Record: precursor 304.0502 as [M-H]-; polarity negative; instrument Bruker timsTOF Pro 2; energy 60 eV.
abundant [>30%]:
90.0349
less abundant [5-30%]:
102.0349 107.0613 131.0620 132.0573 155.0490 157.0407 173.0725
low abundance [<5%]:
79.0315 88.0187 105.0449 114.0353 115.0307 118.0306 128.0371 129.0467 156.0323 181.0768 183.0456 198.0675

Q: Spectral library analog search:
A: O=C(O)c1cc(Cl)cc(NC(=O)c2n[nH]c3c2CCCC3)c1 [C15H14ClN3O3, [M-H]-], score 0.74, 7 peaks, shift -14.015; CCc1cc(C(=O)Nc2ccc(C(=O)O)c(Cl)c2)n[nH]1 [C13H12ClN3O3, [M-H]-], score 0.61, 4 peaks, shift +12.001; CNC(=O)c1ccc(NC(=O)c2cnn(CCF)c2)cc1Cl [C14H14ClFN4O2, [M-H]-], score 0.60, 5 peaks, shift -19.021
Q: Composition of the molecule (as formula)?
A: C14H12ClN3O3
Q: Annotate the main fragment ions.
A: 132.0573 C7H6N3-, 107.0613 C6H7N2-, 90.0349 C6H4N-, 88.0187 C6H2N-
Q: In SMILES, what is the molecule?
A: O=C(O)c1cc(Cl)cc(NC(=O)c2cc(C3CC3)[nH]n2)c1
